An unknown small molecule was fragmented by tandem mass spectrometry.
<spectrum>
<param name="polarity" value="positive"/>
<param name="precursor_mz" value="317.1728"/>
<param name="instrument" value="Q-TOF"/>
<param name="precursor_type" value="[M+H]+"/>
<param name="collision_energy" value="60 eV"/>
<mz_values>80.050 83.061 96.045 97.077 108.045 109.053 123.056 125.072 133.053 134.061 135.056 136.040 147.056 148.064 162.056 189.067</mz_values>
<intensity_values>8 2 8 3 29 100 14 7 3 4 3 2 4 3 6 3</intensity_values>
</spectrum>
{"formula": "C15H20N6O2", "smiles": "Cc1c(C(=O)NCc2cc(OC3CCNC3)ccn2)nnn1C"}
